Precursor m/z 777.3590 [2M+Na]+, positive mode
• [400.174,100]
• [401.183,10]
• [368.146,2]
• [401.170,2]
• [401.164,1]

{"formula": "C21H23N5O2", "fragments": "400.174 C21H23N5NaO2+", "instrument": "Bruker timsTOF Pro 2", "collision_energy": "20 eV", "ccs": "275.0"}
